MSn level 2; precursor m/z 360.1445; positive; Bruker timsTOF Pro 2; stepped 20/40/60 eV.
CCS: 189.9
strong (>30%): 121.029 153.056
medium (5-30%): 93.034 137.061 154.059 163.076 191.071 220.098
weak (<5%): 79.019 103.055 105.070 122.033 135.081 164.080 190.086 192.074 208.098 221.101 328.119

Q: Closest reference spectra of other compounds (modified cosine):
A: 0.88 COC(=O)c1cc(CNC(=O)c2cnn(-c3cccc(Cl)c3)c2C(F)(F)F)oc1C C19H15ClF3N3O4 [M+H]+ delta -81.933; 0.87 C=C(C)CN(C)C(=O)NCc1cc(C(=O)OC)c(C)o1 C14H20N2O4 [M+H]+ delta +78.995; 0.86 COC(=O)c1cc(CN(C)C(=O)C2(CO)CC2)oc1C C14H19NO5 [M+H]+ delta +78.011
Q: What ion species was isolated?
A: [M+H]+
Q: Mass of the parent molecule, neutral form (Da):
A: 359.1369
Q: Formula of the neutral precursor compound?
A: C19H21NO6
Q: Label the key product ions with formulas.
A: 328.119 C18H18NO5+; 220.098 C12H14NO3+; 191.071 C11H11O3+; 163.076 C10H11O2+; 153.056 C8H9O3+; 137.061 C8H9O2+; 121.029 C7H5O2+; 93.034 C6H5O+
Q: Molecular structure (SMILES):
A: O1CC(C(=O)NCc2cc(C(=O)OC)c(C)o2)Cc2ccc(OC)cc21
